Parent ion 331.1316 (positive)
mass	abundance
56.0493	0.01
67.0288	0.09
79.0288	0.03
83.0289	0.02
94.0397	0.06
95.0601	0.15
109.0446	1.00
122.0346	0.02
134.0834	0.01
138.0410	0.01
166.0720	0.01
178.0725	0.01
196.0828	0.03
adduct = [M+H]+
candidate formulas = C15H15FN6O2 (+0.8 ppm), C17H19ClN4O (-1.3 ppm), C11H20F2N2O7 (+1.4 ppm); 32 CHNOPSFCl formulas within 5 ppm
formula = C15H15FN6O2
fragments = 109.0446 C7H6F+
diagnostic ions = 109.0446 = fluorobenzyl
smiles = CCn1nnc2c(=O)n(CC(=O)NCc3ccc(F)cc3)cnc21
instrument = Orbitrap ID-X
collision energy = NCE 60
